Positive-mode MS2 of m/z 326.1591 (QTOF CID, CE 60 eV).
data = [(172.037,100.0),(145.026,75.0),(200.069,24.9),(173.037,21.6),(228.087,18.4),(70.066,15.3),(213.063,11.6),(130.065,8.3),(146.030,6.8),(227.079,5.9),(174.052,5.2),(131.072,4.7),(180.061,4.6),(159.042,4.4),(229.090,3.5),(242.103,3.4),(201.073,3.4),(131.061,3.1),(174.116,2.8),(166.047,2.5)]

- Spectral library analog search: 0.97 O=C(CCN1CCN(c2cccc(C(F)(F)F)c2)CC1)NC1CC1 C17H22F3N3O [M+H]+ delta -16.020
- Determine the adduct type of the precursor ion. [M+H]+
- Which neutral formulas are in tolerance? C15H18F3N5 (+1.2 ppm), C9H23N7O4S (-4.3 ppm), C14H26Cl2FN3 (+9.4 ppm); 30 CHNOPSFCl formulas within 10 ppm
- Elemental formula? C15H18F3N5
- RDBE: 8
- Which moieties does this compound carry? tertiary amine; aniline nitrogen; benzene ring; piperazine; trifluoromethyl
- Tentative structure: Cn1cnnc1CN1CCN(c2ccc(C(F)(F)F)cc2)CC1
